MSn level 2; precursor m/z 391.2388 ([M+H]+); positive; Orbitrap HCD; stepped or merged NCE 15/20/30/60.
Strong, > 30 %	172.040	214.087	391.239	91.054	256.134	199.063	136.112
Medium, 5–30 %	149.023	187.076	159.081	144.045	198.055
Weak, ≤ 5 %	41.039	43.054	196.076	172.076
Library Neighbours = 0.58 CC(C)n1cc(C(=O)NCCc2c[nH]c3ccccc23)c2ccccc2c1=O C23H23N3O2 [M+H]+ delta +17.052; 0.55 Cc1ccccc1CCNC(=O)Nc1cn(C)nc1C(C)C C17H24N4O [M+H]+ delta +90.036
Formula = C25H30N2O2
Precursor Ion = C25H31N2O2+
Fragments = 256.134 C16H18NO2+, 214.087 C13H12NO2+, 91.054 C7H7+
Diagnostic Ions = 91.054 = benzyl/tropylium
Class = Hydroxycinnamic acids and derivatives
Smiles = CC(C)c1cc(C=C(C#N)C(=O)NCCCc2ccccc2)cc(C(C)C)c1O
